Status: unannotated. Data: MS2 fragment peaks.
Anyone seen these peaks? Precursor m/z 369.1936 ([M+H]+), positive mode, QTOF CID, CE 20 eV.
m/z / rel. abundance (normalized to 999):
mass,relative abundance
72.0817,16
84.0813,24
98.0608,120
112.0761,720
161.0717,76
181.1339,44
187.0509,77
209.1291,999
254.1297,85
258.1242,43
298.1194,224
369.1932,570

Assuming [M+H]+, what neutral mass results? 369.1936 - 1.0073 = 368.1863 Da.
We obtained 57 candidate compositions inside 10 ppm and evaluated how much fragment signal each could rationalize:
C18H29N2O4P -0.5 ppm, 97%
C19H29ClN2O3 -0.9 ppm, 97%
C11H26FN8O3P +3.7 ppm, 100%
C20H24N4O3 +4.0 ppm, 100%
C14H25N8O2P +6.8 ppm, 100%
Rather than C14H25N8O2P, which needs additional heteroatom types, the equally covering C20H24N4O3 is selected (+4.0 ppm, RDBE 11).
Fragment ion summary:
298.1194 C16H16N3O3+, loss of pyrrolidine (C4H9N)
254.1297 C15H16N3O+, loss of C5H9NO2
209.1291 C11H17N2O2+, loss of C9H8N2O
112.0761 C6H10NO+, loss of C14H15N3O2
98.0608 C5H8NO+, loss of C15H17N3O2
Likely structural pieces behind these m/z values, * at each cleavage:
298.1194 *C(=O)N1CCC(C(=O)Nc2nc(-c3ccccc3)co2)CC1
209.1291 *C(=O)C1CCN(C(=O)N2CCCC2)CC1
98.0608 *C(=O)N1CCCC1
So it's O=C(Nc1nc(-c2ccccc2)co1)C1CCN(C(=O)N2CCCC2)CC1, which fits C20H24N4O3.
